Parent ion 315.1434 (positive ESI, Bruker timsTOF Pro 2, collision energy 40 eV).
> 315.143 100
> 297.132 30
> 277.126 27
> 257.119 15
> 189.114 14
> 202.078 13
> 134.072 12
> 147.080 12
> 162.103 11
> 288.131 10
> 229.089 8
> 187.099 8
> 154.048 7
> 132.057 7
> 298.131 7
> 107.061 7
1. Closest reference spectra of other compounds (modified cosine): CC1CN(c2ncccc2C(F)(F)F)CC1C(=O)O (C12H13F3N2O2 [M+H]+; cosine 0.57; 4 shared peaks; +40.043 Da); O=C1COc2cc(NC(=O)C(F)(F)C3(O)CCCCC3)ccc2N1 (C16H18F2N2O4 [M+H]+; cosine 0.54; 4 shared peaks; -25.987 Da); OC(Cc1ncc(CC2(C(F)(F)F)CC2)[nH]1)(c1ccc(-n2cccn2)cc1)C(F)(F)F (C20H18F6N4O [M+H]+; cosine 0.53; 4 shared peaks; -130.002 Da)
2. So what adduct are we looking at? [M+H]+
3. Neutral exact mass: 314.1354
4. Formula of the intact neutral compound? C14H17F3N4O
5. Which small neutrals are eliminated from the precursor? H2O (water) to 297.132, CHN (hydrogen cyanide) to 288.131
6. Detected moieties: alcohol; nitrile; pyrrolidine; trifluoromethyl
7. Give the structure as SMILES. CCc1nnc(N2CCC(O)(C(F)(F)F)C2)c(C#N)c1CC
